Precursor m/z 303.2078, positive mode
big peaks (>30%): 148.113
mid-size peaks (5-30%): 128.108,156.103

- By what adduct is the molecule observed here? [M+H]+
- Monoisotopic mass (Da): 302.1994
- What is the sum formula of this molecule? C18H26N2O2
- Product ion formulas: 156.103 C8H14NO2+; 148.113 C10H14N+; 128.108 C7H14NO+
- Total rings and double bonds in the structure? 7
- Identified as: 2,2-dimethyl-N-[1-oxo-1-(3-phenylpyrrolidin-1-yl)propan-2-yl]propanamide
- Structure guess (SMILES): CC(NC(=O)C(C)(C)C)C(=O)N1CCC(c2ccccc2)C1
- Which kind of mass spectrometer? Bruker timsTOF Pro 2
- CE: 20 eV
